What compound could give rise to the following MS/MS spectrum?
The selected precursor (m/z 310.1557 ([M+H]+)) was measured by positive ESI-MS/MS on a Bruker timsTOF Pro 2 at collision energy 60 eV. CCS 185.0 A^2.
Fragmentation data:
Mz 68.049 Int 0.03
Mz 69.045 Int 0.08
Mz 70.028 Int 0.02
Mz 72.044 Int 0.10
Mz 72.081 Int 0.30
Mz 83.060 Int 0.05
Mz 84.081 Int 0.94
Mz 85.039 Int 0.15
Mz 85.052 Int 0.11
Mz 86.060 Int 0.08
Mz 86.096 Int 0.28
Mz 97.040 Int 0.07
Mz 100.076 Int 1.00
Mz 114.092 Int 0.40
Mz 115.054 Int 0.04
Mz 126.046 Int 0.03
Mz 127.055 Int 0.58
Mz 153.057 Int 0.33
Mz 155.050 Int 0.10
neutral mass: 309.1477
formula: C18H19N3O2
rdbe: 11
groups: tertiary amine, benzene ring, morpholine
smiles: c12ccccc1ccc(-c1nnc(C3CN(CC)CCO3)o1)c2
